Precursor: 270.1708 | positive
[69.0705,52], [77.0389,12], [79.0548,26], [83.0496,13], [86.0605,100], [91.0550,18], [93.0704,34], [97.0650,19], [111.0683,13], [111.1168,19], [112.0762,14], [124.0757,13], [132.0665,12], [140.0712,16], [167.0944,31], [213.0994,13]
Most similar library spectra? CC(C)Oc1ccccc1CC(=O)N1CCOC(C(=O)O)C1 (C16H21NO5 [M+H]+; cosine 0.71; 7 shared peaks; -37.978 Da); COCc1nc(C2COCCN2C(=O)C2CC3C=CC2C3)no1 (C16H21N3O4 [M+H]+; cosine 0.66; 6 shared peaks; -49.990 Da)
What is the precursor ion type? [M+H]+
Molecule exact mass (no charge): 269.1627
Composition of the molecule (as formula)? C14H23NO4
Label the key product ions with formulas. 167.0944 C9H13NO2+, 111.1168 C8H15+, 97.0650 C6H9O+, 93.0704 C7H9+, 91.0550 C7H7+, 86.0605 C4H8NO+, 79.0548 C6H7+, 69.0705 C5H9+
What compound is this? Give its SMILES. OC(=O)C1CN(C(=O)C2(CC(C)C)CCC2)CCO1
Which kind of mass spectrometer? Bruker timsTOF Pro 2
Energy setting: 40 eV
Collision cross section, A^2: 158.1
